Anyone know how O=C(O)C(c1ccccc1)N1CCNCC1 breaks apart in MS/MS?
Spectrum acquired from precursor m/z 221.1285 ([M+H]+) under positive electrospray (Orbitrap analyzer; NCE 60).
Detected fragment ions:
MZ           RA           Annotation
44.0493      35           C2H6N+
56.0492      9            C3H6N+
57.0570      8            C3H7N+
70.0647      3            C4H8N+
77.0382      3            C6H5+
79.0538      100          C6H7+
85.0756      51           C4H9N2+
87.0913      26           C4H11N2+
91.0538      19           C7H7+
95.0487      8
105.0695     3
107.0487     21           C7H7O+
